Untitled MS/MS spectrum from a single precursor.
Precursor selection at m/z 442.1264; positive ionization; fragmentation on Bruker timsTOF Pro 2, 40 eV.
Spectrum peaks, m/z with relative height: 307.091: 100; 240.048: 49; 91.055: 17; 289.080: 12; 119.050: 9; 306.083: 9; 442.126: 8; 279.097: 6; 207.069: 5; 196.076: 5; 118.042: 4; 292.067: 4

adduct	[M+H]+
neutral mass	441.1181
formula	C22H23N3O3S2
rdbe	13
smiles	O=C(Nc1ccc2nc(C3CC3)sc2c1)c1cccc(CN2CCS(=O)(=O)CC2)c1
